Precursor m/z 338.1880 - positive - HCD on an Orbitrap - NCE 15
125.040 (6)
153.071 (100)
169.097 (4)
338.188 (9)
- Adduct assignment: [M+H]+
- What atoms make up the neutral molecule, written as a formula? C17H24FN3O3
- Give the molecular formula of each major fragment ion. 169.097 C8H13N2O2+; 153.071 C9H10FO+; 125.040 C7H6FO+
- Write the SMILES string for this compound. CCOc1ccc(CNC(=O)N2CCCC(C(=O)NC)C2)cc1F
